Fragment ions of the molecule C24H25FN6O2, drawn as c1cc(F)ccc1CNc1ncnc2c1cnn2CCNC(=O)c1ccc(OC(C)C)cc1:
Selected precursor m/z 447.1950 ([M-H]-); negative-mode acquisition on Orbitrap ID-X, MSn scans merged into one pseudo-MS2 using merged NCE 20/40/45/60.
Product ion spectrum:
strong (>30%): 242.085 [C12H9FN5-] 133.039 [C5H3N5-] 132.032 [C5H2N5-]
medium (5-30%): 447.195 [C24H24FN6O2-] 285.127 [C14H14FN6-] 90.010 65.014
weak (<5%): 106.029 66.010 64.007 175.074 [C7H7N6-] 119.036 [C5H3N4-]
